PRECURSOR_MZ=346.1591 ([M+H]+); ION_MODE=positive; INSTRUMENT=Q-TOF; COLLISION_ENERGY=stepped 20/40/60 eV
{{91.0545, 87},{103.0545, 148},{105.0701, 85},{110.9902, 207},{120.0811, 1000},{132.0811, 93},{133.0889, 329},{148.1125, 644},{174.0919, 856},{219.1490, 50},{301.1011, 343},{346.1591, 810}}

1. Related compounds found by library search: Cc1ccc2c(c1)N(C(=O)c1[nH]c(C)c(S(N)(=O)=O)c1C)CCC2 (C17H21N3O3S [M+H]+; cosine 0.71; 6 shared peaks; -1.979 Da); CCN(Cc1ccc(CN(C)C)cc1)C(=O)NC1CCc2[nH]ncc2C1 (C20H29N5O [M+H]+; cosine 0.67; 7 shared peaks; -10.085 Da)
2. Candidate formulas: C18H23N3O2S (+2.1 ppm), C15H27ClF3NS (+3.9 ppm), C18H20FN3O3 (+8.6 ppm); 59 CHNOPSFCl formulas within 10 ppm
3. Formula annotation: C18H23N3O2S
4. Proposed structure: CN(C)CC(NC(=O)CCNC(=O)c1ccsc1)c1ccccc1
